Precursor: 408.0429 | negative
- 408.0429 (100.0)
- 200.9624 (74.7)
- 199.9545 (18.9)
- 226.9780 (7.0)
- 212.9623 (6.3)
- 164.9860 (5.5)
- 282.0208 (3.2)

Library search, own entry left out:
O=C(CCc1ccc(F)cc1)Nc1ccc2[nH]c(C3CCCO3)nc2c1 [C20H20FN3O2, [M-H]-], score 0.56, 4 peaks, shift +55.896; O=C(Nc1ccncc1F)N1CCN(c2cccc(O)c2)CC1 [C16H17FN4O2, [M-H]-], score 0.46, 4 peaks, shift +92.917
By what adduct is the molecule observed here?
[M-H]-
Formula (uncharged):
C19H18Cl3N3O
Main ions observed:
226.9780 C9H5Cl2N2O-, 212.9623 C8H3Cl2N2O-, 200.9624 C7H3Cl2N2O-
Structure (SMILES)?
O=c1[nH]c2cc(Cl)c(Cl)cc2n1C1CCN(Cc2ccc(Cl)cc2)CC1
Which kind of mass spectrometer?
Orbitrap ID-X
Which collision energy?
NCE 20/45/60 merged
